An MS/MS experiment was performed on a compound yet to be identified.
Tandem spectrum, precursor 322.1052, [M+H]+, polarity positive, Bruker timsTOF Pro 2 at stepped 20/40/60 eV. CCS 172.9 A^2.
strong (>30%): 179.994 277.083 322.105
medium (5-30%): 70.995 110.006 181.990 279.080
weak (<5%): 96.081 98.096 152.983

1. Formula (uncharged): C15H19N3OS2
2. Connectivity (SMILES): CC1(C(N)=O)CCCCN1Cc1csc(-c2ccsc2)n1
